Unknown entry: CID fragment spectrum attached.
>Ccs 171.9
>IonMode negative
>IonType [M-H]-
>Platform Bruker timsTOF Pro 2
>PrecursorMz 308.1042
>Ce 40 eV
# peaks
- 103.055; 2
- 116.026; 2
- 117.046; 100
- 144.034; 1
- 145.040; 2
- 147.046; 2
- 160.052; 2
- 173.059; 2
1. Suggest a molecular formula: C17H15N3O3
2. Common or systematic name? 2-[(1H-indazol-3-yl)formamido]-3-phenylpropanoic acid
3. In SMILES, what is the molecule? O=C(NC(Cc1ccccc1)C(=O)O)c1n[nH]c2ccccc12
